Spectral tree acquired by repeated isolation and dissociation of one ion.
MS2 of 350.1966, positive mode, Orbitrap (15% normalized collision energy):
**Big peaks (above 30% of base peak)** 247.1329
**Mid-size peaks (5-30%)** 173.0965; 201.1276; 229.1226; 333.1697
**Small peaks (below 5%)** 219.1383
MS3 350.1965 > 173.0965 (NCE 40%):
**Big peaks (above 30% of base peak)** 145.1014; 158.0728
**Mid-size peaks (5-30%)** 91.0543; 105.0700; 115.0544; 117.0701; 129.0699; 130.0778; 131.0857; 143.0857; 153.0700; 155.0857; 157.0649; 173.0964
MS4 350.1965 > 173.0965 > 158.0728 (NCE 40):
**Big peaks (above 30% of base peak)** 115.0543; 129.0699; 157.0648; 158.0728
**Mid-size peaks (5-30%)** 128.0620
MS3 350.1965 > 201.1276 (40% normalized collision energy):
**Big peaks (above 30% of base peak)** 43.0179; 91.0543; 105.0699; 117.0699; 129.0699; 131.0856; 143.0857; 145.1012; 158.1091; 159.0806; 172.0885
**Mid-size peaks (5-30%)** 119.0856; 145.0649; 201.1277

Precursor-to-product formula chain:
C19H28NO5+ -(C7H15NO4)-> C12H13O+ -(CH3)-> C11H10O+
C19H28NO5+ -(C5H11NO4)-> C14H17O+
{"adduct": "[M+NH4]+", "formula": "C19H24O5", "class": "Prenol lipids / Terpene lactones", "name": "Arnicolide D", "smiles": "C=C(C)C(=O)OC1C2C(CC(C)C3C=CC(=O)C31C)OC(=O)C2C"}
